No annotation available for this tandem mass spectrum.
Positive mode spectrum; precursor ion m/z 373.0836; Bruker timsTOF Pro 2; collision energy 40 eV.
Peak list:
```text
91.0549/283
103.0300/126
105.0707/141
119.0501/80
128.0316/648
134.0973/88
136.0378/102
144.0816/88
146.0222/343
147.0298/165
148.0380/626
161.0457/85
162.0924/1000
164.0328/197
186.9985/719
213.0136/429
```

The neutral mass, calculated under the [M+H]+ assumption, is 373.0836 - 1.0073 = 372.0763 Da.
169 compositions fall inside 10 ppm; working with C16H15F3N2O3S (+2.1 ppm; RDBE 9).
Top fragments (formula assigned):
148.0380 C6H5F3N+, loss of C10H11NO3S
146.0222 C6H3F3N+, loss of C10H13NO3S
Best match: O=S(=O)(c1cccnc1C(F)(F)F)N1CCOCC1c1ccccc1 [C16H15F3N2O3S]
